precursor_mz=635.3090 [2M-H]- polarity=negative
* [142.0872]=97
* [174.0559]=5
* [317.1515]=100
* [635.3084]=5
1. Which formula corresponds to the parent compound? C17H22N2O4
2. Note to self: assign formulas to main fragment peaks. 317.1515 C17H21N2O4-; 174.0559 C10H8NO2-; 142.0872 C7H12NO2-
3. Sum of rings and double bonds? 8
4. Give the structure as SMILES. CC(=O)Nc1ccc(CC(=O)N2CC(C(=O)O)CCC2C)cc1
5. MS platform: Bruker timsTOF Pro 2
6. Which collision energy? stepped 20/40/60 eV
7. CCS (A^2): 242.6
